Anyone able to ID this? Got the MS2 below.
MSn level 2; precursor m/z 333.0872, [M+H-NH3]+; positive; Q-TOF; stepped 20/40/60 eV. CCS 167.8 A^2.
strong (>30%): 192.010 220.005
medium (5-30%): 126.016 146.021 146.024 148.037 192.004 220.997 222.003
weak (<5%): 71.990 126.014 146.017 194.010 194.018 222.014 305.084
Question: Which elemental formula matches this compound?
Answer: C14H18F3N3O2S
Question: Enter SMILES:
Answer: CC(C)(C)C(NC(=O)CSc1ccc(C(F)(F)F)cn1)C(N)=O
Question: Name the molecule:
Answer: 3,3-dimethyl-2-(2-{[5-(trifluoromethyl)pyridin-2-yl]sulfanyl}acetamido)butanamide
